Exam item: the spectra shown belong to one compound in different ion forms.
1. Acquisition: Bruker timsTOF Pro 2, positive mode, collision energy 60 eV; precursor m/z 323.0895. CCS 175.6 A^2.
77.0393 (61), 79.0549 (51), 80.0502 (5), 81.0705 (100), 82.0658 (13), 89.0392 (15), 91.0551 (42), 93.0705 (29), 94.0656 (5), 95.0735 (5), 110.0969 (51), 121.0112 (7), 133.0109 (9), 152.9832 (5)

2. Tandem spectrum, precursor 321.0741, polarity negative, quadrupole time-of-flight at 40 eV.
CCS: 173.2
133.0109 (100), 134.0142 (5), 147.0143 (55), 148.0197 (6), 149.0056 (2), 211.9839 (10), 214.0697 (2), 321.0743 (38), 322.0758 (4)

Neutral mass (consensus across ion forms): 322.0822 from 323.0895 as [M+H]+, 322.0814 from 321.0741 as [M-H]-
- Give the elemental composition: C15H18N2O2S2
- Key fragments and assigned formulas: from the [M+H]+ precursor, 110.0969 C7H12N+; 91.0551 C7H7+; 81.0705 C6H9+; 79.0549 C6H7+; 77.0393 C6H5+
- Suggested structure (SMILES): O=S(=O)(NC12CCCC1CNC2)c1cc2ccccc2s1
